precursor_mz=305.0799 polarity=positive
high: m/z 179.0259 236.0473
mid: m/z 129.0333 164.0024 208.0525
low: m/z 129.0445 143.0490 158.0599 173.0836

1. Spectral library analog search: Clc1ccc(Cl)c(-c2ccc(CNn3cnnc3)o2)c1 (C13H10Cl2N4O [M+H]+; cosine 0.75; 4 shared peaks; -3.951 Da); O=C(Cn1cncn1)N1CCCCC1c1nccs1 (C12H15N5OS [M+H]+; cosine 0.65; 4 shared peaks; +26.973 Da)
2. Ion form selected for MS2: [M+H]+
3. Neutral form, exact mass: 304.0727
4. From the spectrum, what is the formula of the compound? C14H13ClN4O2
5. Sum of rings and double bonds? 10
6. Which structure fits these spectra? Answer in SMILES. n1cn(NCc2ccc(-c3ccc(OC)c(Cl)c3)o2)cn1
7. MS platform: Orbitrap ID-X
8. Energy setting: NCE 15/20/60 merged
